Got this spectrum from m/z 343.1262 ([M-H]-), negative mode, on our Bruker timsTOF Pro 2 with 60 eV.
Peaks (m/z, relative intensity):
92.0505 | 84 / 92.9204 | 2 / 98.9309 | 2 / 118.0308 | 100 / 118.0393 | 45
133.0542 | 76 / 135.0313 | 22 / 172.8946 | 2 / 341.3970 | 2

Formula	C16H19F3N2O3
Smiles	CC(=O)Nc1ccc(C(=O)OC2CCN(CC(F)(F)F)CC2)cc1
